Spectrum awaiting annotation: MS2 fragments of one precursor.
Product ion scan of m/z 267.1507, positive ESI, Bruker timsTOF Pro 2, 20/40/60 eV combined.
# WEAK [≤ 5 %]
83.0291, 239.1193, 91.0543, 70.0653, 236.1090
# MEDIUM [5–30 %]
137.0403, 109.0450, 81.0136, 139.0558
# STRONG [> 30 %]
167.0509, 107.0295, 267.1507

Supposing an [M+H]+ ion, M works out to 267.1507 - 1.0073 = 266.1434 Da.
Against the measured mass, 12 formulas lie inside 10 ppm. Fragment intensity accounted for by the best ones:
C7H19FN8S -1.2 ppm, 47%
C14H19FN2O2 +1.4 ppm, 100%
C9H20ClFN6 +4.6 ppm, 56%
C17H18N2O +5.7 ppm, 57%
C7H16F2N8O +7.2 ppm, 57%
Result: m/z 107.0295 explained (C7H4F+, C14H19FN2O2); not explained (C17H18N2O).
Selected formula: C14H19FN2O2 (error +1.4 ppm, RDBE 6).
Explaining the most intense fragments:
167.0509 C9H8FO2+, loss of C5H12N2
139.0558 C8H8FO+, loss of C6H12N2O
137.0403 C8H6FO+, loss of C6H14N2O
109.0450 C7H6F+, loss of C7H14N2O2; fluorobenzyl
107.0295 C7H4F+, loss of C7H16N2O2
Portions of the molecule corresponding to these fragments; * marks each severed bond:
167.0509 *C(=O)c1ccc(F)c(COC)c1
139.0558 *c1ccc(F)c(COC)c1
137.0403 *c1ccc(F)c(COC)c1
109.0450 *Cc1cc(*)ccc1F
Identification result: 4-fluoro-3-(methoxymethyl)-N-methyl-N-(pyrrolidin-3-yl)benzamide (C14H19FN2O2) with SMILES COCc1cc(C(=O)N(C)C2CCNC2)ccc1F.
